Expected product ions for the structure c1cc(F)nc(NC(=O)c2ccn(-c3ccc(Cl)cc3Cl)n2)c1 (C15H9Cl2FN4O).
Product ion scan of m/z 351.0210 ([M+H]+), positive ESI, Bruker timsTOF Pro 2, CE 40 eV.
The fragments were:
-----
96.025,8
171.973,3
176.015,23
204.010,2
238.978,100
256.989,3
333.012,6
-----
